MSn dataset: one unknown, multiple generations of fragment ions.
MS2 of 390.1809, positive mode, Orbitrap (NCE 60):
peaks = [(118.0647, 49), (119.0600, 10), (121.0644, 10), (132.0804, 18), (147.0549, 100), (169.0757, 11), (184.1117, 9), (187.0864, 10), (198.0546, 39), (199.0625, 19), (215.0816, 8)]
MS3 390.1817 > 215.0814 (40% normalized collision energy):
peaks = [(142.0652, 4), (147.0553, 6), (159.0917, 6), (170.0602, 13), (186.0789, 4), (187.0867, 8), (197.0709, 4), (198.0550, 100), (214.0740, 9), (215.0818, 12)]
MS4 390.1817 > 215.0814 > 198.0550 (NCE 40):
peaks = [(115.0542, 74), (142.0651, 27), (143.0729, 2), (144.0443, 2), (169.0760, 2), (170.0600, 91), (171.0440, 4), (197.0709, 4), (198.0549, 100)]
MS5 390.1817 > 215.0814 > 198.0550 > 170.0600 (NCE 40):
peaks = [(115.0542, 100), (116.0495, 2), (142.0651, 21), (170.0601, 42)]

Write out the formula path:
C23H24N3O3+ -(C11H13NO)-> C12H11N2O2+ -(H3N)-> C12H8NO2+ -(CO)-> C11H8NO+
Q: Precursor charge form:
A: [M+H]+
Q: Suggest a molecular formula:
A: C23H23N3O3
Q: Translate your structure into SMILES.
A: c1(NC(=O)c2ccoc2CN2c3ccccc3CC2C)ccc(NC(C)=O)cc1
